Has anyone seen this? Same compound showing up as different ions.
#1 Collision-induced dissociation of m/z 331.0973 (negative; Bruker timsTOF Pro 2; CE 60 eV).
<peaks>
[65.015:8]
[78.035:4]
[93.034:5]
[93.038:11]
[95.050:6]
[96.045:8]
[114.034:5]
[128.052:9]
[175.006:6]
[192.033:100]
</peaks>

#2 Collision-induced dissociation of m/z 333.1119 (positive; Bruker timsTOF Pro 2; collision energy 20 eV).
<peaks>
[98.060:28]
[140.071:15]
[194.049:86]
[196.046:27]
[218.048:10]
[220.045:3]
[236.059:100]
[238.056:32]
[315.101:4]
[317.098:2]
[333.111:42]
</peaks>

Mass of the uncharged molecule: 332.1046 from 331.0973 as [M-H]-; 332.1046 from 333.1119 as [M+H]+.
FORMULA: C16H17ClN4O2
FRAGMENTS: from the [M-H]- precursor, 192.033 C9H7ClN3-; 175.006 C9H4ClN2-; 128.052 C9H6N-; 96.045 C5H6NO-; 65.015 C3HN2-
SMILES: O=C(CC1CCCC(=O)N1)Nc1ccn(-c2ccc(Cl)cc2)n1
NAME: N-[1-(4-chlorophenyl)-1H-pyrazol-3-yl]-2-(6-oxopiperidin-2-yl)acetamide
